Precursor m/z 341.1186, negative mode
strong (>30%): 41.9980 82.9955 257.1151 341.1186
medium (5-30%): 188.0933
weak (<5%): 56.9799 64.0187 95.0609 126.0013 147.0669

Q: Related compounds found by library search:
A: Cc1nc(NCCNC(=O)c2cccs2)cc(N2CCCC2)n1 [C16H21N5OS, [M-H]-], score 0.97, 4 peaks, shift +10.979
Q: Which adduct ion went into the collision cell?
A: [M-H]-
Q: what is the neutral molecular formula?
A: C16H18N6OS
Q: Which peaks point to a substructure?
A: 41.9980 = cyanate
Q: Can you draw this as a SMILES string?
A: Cc1cc(C)n(-c2ccc(NCCNC(=O)c3cccs3)nn2)n1
Q: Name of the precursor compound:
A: N-(2-((6-(3,5-dimethyl-1H-pyrazol-1-yl)pyridazin-3-yl)amino)ethyl)thiophene-2-carboxamide
Q: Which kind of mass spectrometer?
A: Orbitrap ID-X
Q: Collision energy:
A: merged NCE 20/30/60
